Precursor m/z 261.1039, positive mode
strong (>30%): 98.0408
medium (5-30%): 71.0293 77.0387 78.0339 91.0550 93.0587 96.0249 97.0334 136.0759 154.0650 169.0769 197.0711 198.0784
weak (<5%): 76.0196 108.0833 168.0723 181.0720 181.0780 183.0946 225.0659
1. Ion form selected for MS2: [M+H]+
2. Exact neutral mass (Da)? 260.0961
3. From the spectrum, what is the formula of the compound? C14H13FN2O2
4. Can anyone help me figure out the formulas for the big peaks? 98.0408 C5H5FN+; 97.0334 C5H4FN+; 78.0339 C5H4N+
5. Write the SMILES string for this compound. Cc1ccc(NC(=O)c2ccncc2F)c(C)c1O
6. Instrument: Bruker timsTOF Pro 2
7. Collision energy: 60 eV
8. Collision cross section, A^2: 163.4
